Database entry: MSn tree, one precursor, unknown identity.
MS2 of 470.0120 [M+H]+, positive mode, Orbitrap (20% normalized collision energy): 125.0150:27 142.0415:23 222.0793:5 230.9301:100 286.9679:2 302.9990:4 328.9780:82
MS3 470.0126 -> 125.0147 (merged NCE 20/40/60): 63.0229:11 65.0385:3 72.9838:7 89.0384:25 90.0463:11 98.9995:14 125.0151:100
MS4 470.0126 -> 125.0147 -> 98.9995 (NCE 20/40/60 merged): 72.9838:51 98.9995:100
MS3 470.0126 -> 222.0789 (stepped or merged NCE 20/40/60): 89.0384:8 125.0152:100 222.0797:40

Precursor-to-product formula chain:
C18H18ClIN3O2+ -(C11H12IN3O2)-> C7H6Cl+ -(C2H2)-> C5H4Cl+
C18H18ClIN3O2+ -(C7H5IO2)-> C11H13ClN3+
Question: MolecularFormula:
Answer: C18H17ClIN3O2
Question: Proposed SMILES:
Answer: CC(CC(=O)NCc1ccc(Cl)cc1)=NNC(=O)c1cccc(I)c1
